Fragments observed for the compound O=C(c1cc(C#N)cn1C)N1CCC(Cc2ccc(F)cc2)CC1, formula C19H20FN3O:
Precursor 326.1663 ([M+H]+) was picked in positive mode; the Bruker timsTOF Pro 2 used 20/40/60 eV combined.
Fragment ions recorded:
- major [above 30% of base peak]: 109.0455 [C7H6F+]	133.0404 [C7H5N2O+]	326.1662 [C19H21FN3O+]
- moderate [5-30%]: 78.0343 [C5H4N+]	83.0296	105.0455	135.0611 [C9H8F+]	220.1132 [C13H15FNO+]
- minor [below 5%]: 115.0547 [C9H7+]	149.0769 [C10H10F+]
